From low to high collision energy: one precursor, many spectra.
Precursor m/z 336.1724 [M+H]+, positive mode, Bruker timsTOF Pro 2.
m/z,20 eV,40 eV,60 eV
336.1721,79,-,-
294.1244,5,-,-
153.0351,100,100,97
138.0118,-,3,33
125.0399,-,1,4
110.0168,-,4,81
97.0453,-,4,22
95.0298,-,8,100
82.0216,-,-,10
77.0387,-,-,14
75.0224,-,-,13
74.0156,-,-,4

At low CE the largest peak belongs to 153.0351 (C8H6FO2+); by high CE, 95.0298 (C6H4F+) is largest.
Provide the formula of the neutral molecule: C17H22FN3O3
Connectivity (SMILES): COc1ccc(F)cc1C(=O)N1CCC2C(C1)NC(=O)N2C(C)C
Name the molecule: (3aR,7aS)-5-(5-fluoro-2-methoxybenzoyl)-1-(propan-2-yl)-octahydro-1H-imidazo[4,5-c]pyridin-2-one
